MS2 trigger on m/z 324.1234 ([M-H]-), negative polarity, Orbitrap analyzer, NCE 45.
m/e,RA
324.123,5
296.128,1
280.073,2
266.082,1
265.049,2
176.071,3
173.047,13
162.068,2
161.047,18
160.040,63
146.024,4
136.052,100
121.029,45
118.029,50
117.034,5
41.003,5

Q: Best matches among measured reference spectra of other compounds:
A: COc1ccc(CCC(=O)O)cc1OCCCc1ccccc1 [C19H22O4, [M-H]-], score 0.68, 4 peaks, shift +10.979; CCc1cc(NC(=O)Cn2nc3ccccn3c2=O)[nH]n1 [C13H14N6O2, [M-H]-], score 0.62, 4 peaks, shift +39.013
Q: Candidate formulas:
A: C7H19F4N7OS (-0.4 ppm), C14H28ClNOS2 (+1.8 ppm), C19H19NO4 (-2.3 ppm); 24 CHNOPSFCl formulas within 5 ppm
Q: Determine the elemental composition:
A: C19H19NO4
Q: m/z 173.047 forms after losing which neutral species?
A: C9H11O2
Q: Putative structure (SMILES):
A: COc1ccc(CCNc2cc(=O)oc3ccccc23)cc1OC
